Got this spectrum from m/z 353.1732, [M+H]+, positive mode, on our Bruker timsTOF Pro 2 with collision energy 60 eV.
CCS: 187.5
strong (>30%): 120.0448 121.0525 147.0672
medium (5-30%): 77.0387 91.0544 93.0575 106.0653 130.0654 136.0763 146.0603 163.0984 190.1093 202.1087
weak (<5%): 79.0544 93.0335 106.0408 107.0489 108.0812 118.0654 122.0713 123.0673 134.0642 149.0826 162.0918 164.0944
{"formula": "C18H20N6O2", "smiles": "COc1ccccc1N1CCC(Nc2nc(C)nc3c2cnn3C)C1=O"}
